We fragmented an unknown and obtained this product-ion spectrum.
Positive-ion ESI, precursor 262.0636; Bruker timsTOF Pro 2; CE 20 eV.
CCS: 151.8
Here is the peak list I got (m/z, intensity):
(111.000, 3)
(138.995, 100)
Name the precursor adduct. [M+H]+. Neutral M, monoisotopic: 261.0557. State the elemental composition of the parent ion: C14H13ClNO2+. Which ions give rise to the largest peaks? 138.995 C7H4ClO+. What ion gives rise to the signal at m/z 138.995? C7H4ClO+. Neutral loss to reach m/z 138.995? C7H9NO. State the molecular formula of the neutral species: C14H12ClNO2. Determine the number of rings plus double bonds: 9. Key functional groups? amide; methoxy; benzene ring; aryl chloride. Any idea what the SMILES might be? c1(OC)ccccc1NC(=O)c1ccccc1Cl.
